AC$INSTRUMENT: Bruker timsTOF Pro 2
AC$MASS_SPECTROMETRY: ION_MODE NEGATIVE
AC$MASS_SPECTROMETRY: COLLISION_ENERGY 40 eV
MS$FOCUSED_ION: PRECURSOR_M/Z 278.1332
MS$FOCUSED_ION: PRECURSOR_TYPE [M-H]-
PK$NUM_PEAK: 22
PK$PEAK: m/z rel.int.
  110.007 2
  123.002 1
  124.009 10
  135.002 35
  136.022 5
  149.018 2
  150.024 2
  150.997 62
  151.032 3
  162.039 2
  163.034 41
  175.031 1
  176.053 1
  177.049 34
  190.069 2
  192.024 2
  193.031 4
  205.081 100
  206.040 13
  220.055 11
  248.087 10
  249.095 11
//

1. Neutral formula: C14H21N3OS
2. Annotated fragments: 249.095 C12H15N3OS-, 248.087 C12H14N3OS-, 220.055 C10H10N3OS-, 206.040 C9H8N3OS-, 163.034 C8H7N2S-, 150.997 C6H3N2OS-, 135.002 C6H3N2S-, 124.009 C5H4N2S-
3. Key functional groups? urea, thioether, pyridine
4. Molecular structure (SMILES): CCSc1ccc(NC(=O)N2CCCCCC2)cn1
